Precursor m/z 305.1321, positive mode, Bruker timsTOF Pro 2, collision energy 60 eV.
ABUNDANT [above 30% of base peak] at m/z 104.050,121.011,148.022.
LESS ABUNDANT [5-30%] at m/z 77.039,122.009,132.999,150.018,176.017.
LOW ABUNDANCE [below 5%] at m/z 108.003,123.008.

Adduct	[M+H]+
Diagnostic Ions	77.039 = phenyl
Formula	C16H20N2O2S
Rdbe	8
Smiles	CCOCC1CCN(C(=O)c2nsc3ccc(C)cc23)C1
